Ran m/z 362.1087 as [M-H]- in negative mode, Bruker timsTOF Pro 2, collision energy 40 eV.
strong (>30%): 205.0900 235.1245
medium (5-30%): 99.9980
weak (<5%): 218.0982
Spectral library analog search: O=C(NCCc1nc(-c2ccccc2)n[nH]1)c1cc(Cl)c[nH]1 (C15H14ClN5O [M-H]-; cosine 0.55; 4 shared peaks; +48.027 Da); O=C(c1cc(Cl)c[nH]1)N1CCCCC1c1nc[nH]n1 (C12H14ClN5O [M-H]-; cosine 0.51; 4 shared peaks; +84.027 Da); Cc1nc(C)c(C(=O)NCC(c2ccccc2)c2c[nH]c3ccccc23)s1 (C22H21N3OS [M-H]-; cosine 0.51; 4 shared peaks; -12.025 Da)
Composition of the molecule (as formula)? C19H17N5OS
Interpreted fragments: 235.1245 C16H15N2-; 205.0900 C15H11N-; 99.9980 C2H2N3S-
Assigned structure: O=C(NCC(c1ccccc1)c1c[nH]c2ccccc12)Nc1nncs1
